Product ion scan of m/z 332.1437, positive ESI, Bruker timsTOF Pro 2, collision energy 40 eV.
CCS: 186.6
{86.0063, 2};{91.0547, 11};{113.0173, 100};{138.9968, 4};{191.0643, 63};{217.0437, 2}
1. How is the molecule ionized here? [M+H]+
2. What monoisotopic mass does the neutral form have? 331.1354
3. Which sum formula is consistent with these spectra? C17H21N3O2S
4. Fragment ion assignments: 191.0643 C10H11N2S+, 138.9968 C5H3N2OS+, 113.0173 C4H5N2S+, 91.0547 C7H7+
5. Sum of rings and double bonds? 9
6. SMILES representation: O=C(Nc1nc(Cc2ccccc2)cs1)NC1CCC(O)CC1
